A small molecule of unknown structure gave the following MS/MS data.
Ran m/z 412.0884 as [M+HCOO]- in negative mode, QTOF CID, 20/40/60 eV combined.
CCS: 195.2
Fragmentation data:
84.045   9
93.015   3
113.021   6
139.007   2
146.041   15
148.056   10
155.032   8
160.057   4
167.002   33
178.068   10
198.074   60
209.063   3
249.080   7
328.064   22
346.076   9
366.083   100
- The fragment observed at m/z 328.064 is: C17H12ClFN3O-
- Top-ranked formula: C17H16ClF2N3O2
- Output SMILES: O=C(NCc1ccc(Cl)cn1)N1CCOC(c2ccc(F)cc2F)C1
